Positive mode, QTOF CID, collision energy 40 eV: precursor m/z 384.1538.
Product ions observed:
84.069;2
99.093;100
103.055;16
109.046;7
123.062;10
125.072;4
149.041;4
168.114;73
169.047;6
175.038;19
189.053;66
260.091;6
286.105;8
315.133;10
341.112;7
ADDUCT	[M+H]+
NEUTRAL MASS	383.1457
PRECURSOR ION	C18H21F3N3O3+
FRAGMENTS	315.133 C15H18F3N2O2+; 175.038 C8H6F3O+; 99.093 C5H11N2+
FORMULA	C18H20F3N3O3
RDBE	9
GROUPS	amide; tertiary amine; benzene ring; piperazine; trifluoromethyl
SMILES	O=C(CCc1ccccc1OC(F)(F)F)N1CCN(Cc2ccon2)CC1
